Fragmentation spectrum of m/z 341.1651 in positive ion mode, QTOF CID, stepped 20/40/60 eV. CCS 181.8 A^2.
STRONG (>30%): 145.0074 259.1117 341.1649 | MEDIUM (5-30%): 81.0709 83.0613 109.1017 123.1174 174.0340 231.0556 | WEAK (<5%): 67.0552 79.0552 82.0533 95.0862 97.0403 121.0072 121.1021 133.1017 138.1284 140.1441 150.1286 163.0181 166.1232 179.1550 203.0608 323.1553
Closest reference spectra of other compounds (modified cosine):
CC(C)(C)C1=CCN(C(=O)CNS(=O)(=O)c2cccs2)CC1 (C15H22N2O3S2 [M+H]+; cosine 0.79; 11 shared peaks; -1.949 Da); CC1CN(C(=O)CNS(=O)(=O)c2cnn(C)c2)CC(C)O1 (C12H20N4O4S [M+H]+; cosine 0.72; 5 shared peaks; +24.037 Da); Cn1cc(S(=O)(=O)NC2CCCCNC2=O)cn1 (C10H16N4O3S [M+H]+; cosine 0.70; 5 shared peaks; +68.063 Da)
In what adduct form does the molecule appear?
[M+H]+
Proposed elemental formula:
C15H24N4O3S
What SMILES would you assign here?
Cn1cc(S(=O)(=O)NCC(=O)N2CC(C)(C)C3CCCC32)cn1
